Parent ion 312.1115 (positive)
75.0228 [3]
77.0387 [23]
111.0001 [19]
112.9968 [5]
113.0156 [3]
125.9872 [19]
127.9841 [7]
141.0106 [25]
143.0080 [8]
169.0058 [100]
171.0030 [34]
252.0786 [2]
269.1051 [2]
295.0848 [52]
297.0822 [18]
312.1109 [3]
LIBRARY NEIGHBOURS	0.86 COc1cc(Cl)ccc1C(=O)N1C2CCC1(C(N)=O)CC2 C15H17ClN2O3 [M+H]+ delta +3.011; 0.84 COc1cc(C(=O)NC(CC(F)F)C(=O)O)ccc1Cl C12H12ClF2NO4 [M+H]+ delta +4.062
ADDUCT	[M+H]+
CANDIDATE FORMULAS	C14H18ClN3O3 (+1.8 ppm), C13H18N3O4P (+2.3 ppm), C12H22FNO3S2 (+5.5 ppm), C7H14F5N5O3 (+8.2 ppm); 40 CHNOPSFCl formulas within 10 ppm
FORMULA	C14H18ClN3O3
PRECURSOR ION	C14H19ClN3O3+
FRAGMENTS	295.0848 C14H16ClN2O3+; 169.0058 C8H6ClO2+; 141.0106 C7H6ClO+
RDBE	7
SMILES	COc1cc(C(=O)N2CCC(NC(N)=O)CC2)ccc1Cl
INSTRUMENT	Bruker timsTOF Pro 2
COLLISION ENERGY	stepped 20/40/60 eV
CCS	171.5
